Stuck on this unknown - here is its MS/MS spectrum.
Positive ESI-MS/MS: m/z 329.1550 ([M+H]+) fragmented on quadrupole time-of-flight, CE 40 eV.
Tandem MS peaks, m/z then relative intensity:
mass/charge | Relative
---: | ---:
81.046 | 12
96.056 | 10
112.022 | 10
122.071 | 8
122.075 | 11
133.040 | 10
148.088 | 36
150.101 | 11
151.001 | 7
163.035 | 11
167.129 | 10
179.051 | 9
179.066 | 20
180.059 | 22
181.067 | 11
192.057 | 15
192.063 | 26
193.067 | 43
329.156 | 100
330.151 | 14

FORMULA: C16H20N6S
SMILES: Cc1nc(N2CCC(c3cc(N)[nH]n3)CC2)c2c(C)csc2n1
